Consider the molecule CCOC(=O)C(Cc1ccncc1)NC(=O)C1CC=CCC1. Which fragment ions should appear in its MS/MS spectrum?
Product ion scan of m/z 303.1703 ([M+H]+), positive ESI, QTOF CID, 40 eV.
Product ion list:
104.0500 11 C7H6N+
150.0555 100 C8H8NO2+
178.0866 29 C10H12NO2+
Ion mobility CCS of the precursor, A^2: 178.3
